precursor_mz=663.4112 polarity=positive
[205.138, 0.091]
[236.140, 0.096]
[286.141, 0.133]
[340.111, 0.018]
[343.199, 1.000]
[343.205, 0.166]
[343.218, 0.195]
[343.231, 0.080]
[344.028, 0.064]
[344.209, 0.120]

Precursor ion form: [2M+Na]+
Provide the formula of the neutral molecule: C18H28N2O3
Identify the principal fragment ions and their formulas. 343.199 C18H28N2NaO3+; 286.141 C15H21NNaO3+
Compound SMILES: COC1CC(CN(C)C(=O)CCOc2cccc(C)c2)N(C)C1
Instrument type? Bruker timsTOF Pro 2
Collision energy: 60 eV
CCS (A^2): 244.2
